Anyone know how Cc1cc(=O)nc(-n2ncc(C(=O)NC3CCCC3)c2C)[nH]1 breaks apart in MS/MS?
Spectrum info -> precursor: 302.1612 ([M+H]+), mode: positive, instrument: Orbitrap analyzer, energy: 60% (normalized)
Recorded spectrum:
• 41.038 ... 2 "C3H5+"
• 67.017 ... 3 "C4H3O+"
• 68.013 ... 7 "C3H2NO+"
• 69.008 ... 21
• 69.069 ... 6 "C5H9+"
• 83.060 ... 11 "C4H7N2+"
• 109.039 ... 100 "C5H5N2O+"
• 126.066 ... 24 "C5H8N3O+"
• 134.035 ... 8 "C6H4N3O+"
• 151.061 ... 2
• 175.061 ... 8 "C8H7N4O+"
• 189.077 ... 2 "C9H9N4O+"
• 194.129 ... 4 "C10H16N3O+"
• 217.072 ... 7 "C10H9N4O2+"
• 234.099 ... 3 "C10H12N5O2+"
